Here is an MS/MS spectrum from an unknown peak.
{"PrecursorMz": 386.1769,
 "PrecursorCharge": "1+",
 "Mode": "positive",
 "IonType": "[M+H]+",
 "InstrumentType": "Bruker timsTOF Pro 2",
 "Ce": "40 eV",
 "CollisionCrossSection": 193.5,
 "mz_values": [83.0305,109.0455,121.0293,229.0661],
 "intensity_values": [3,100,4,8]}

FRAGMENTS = 229.0661 C14H10FO2+, 109.0455 C7H6F+
DIAGNOSTIC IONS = 109.0455 = fluorobenzyl
FORMULA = C22H24FNO4
SMILES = CC(OC(=O)c1ccccc1OCc1ccc(F)cc1)C(=O)NC1CCCC1
NAME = 1-(cyclopentylcarbamoyl)ethyl 2-[(4-fluorophenyl)methoxy]benzoate
